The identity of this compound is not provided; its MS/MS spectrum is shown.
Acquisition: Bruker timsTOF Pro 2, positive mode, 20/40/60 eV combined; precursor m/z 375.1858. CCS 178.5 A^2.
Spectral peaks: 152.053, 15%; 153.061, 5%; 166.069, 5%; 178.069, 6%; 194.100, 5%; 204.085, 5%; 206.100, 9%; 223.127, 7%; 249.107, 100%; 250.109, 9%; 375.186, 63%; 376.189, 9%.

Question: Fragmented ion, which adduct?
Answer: [M+H]+
Question: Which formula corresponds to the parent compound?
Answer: C19H26N4O2S
Question: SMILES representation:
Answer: Cc1cc(CCNC(=O)N2CCCC(c3nc4c(s3)CCCC4)C2)on1
Question: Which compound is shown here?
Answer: N-[2-(3-methyl-1,2-oxazol-5-yl)ethyl]-3-(4,5,6,7-tetrahydro-1,3-benzothiazol-2-yl)piperidine-1-carboxamide
